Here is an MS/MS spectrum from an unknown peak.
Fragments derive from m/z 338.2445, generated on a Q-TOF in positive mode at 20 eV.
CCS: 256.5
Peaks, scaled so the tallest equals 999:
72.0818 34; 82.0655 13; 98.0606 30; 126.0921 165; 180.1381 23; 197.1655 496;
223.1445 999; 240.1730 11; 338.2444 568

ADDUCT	[M+H]+
PRECURSOR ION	C18H32N3O3+
FORMULA	C18H31N3O3
SMILES	O=C(CC1CCN(C(=O)NC2CCC(O)CC2)CC1)N1CCCC1
